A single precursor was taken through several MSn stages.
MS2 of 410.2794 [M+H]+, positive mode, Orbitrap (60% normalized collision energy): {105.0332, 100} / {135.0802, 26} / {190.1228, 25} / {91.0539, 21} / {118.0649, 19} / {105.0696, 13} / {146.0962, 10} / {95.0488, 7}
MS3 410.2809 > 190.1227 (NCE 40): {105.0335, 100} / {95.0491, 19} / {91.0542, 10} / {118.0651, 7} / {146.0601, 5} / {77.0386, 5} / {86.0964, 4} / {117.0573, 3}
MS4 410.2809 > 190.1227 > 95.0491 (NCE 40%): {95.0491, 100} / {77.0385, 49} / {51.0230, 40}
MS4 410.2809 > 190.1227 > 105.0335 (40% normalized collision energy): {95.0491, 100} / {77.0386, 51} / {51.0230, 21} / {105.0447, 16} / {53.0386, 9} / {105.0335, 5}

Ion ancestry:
C25H36N3O2+ -(C13H20N2O)-> C12H16NO+ -(C6H9N)-> C6H7O+
C25H36N3O2+ -(C13H20N2O)-> C12H16NO+ -(C5H11N)-> C7H5O+
{"formula": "C25H35N3O2", "smiles": "c1cc(CN(CC)CC)ccc1C(=O)N(CCc1ccccc1OC)C1CCNC1"}
